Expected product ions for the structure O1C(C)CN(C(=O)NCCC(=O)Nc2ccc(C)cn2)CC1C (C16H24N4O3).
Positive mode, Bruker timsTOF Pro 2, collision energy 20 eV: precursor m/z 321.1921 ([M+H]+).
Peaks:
206.093 100 C10H12N3O2+
213.124 32 C10H17N2O3+
163.087 16 C9H11N2O+
321.193 15 C16H25N4O3+
142.087 6 C7H12NO2+
171.113 5 C8H15N2O2+
116.108 5 C6H14NO+
109.077 4 C6H9N2+
Collision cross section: 182.0
